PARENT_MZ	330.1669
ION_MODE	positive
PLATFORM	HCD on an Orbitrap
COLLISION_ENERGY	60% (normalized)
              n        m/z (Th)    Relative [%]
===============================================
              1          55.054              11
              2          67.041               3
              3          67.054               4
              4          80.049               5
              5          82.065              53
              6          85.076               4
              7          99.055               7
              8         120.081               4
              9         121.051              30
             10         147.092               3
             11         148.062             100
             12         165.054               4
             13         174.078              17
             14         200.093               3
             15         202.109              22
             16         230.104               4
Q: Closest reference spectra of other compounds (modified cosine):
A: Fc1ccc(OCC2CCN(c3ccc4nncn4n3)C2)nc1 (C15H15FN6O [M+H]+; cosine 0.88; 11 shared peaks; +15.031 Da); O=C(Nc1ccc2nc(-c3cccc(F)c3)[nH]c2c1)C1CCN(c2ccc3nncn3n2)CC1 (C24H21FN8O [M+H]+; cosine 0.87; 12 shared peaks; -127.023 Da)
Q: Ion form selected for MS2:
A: [M+H]+
Q: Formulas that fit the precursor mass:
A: C15H27N3OS2 (+0.2 ppm), C15H19N7O2 (-1.2 ppm), C9H25Cl2N9 (-4.2 ppm), C17H28ClNOS (+4.9 ppm); 20 CHNOPSFCl formulas within 5 ppm
Q: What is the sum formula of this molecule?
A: C15H19N7O2
Q: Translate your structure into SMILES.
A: O=C1CN(C(=O)C2CCN(c3ccc4nncn4n3)CC2)CCN1
